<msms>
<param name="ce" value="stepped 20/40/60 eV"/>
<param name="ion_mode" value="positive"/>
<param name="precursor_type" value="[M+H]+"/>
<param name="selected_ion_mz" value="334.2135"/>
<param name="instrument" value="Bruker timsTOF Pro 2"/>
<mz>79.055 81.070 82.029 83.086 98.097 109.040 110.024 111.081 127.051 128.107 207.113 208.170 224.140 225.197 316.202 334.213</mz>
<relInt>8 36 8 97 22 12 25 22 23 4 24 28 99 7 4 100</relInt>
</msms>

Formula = C18H27N3O3
Smiles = CC1CCCC1C(=O)NCC1CCC(NC(=O)Cc2ccon2)C1
